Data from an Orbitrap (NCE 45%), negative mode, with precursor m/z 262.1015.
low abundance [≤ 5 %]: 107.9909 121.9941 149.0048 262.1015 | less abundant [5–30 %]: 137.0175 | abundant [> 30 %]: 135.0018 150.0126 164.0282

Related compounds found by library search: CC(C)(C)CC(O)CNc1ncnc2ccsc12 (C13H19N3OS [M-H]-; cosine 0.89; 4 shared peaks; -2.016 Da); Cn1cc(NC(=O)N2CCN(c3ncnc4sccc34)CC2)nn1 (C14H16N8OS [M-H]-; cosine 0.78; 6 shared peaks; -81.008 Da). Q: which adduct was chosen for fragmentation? [M-H]-. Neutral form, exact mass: 263.1092. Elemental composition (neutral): C13H17N3OS. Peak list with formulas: 164.0282 C7H6N3S-, 150.0126 C6H4N3S-, 137.0175 C6H5N2S-, 135.0018 C6H3N2S-. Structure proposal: OC1(CNc2ncnc3sccc23)CCCCC1.
